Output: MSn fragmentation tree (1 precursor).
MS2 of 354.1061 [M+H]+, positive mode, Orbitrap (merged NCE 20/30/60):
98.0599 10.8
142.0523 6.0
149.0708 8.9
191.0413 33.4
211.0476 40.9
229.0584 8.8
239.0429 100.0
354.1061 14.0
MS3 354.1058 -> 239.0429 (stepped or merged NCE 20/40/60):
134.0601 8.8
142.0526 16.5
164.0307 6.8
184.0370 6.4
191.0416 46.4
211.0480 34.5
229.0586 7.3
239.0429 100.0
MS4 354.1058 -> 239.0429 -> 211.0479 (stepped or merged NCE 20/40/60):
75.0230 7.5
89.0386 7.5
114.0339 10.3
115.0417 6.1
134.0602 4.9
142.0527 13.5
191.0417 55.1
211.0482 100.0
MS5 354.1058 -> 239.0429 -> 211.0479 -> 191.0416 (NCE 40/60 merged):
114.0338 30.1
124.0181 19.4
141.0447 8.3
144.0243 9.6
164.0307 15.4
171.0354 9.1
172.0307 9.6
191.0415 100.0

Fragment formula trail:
C16H15F3N3O3+ -(C5H9NO2)-> C11H6F3N2O+ -(CO)-> C10H6F3N2+ -(FH)-> C10H5F2N2+
{"formula": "C16H14F3N3O3", "smiles": "O=C(O)C1CCN(C(=O)c2cccc(-n3ccc(C(F)(F)F)n3)c2)C1"}
